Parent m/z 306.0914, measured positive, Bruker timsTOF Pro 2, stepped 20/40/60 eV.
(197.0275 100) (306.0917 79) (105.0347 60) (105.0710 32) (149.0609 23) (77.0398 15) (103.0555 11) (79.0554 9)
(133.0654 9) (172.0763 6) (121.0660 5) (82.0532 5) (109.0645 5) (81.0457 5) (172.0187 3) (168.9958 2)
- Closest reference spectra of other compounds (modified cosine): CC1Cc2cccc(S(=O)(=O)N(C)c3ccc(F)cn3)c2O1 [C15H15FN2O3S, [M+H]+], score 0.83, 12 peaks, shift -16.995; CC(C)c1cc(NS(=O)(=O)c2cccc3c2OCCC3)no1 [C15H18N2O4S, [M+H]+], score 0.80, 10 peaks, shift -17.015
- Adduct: [M+H]+
- Neutral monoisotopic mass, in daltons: 305.0834
- Which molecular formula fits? C14H15N3O3S
- Parent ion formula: C14H16N3O3S+
- Main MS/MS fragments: 197.0275 C9H9O3S+, 105.0710 C8H9+, 105.0347 C7H5O+, 103.0555 C8H7+, 77.0398 C6H5+
- Characteristic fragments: 77.0398 = phenyl
- Which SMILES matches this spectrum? Cc1cnc(NS(=O)(=O)c2cccc3c2OCCC3)cn1
